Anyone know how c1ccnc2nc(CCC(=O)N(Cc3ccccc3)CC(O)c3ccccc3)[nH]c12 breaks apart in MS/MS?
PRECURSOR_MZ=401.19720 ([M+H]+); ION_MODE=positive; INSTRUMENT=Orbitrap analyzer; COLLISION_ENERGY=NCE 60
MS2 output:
```text
91.05384:100 (C7H7+)
132.05516:45 (C7H6N3+)
146.07098:53 (C8H8N3+)
174.06601:59 (C9H8N3O+)
```
